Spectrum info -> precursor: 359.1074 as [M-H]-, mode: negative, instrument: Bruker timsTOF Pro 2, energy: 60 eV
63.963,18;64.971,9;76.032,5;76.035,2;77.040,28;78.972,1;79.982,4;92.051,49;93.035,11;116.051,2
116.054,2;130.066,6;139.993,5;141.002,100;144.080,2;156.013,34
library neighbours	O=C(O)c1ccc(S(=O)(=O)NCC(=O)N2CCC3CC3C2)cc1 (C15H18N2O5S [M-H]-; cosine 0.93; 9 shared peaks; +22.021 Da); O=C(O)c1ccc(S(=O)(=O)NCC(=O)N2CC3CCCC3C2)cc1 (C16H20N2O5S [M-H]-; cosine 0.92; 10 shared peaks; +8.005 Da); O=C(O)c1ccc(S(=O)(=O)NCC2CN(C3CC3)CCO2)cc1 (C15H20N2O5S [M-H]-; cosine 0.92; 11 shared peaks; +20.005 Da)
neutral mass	360.1144
formula	C18H20N2O4S
fragments	156.013 C6H6NO2S-, 141.002 C6H5O2S-, 139.993 C6H4O2S-, 130.066 C9H8N-, 93.035 C6H5O-, 77.040 C6H5-, 64.971 HO2S-, 63.963 O2S-
smiles	c1cc(C(=O)O)ccc1S(=O)(=O)NCCN1CCc2ccccc2C1
